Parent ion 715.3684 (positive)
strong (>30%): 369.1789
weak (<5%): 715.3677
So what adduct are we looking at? [2M+Na]+
So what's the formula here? C19H26N2O4
Give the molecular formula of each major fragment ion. 369.1789 C19H26N2NaO4+
Which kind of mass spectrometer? Bruker timsTOF Pro 2
Collision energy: 20/40/60 eV combined
Collision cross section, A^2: 276.5
